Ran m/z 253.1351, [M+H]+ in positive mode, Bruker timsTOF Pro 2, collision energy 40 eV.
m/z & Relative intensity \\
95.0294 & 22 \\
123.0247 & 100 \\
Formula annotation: C13H17FN2O2. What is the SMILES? CC(C)(C)NC(=O)CNC(=O)c1ccc(F)cc1.
